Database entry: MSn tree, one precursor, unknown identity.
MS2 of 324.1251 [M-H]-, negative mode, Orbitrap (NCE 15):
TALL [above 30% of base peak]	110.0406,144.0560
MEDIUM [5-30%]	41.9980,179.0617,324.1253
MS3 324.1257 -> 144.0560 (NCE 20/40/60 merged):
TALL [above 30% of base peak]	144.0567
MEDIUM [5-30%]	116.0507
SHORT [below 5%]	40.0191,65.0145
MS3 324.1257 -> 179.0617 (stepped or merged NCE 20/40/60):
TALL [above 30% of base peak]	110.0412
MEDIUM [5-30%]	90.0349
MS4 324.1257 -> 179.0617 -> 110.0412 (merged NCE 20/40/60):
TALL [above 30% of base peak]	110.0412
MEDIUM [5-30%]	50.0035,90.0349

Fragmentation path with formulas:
C17H15FN5O- -(C9H9FN2O)-> C8H6N3-
- Elemental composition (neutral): C17H16FN5O
- Translate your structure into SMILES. O=C(NCCn1ccc(-c2ccccn2)n1)Nc1ccc(F)cc1
